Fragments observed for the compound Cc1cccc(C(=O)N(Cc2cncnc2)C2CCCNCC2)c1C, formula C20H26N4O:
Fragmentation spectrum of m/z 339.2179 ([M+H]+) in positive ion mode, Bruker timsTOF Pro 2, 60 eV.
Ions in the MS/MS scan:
big peaks [above 30% of base peak]:
105.070 [C8H9+]
mid-size peaks [5-30%]:
77.039 [C6H5+],79.054 [C6H7+],98.096 [C6H12N+],103.053 [C8H7+],133.066
small peaks [below 5%]:
104.060 [C8H8+]
CCS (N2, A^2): 184.4
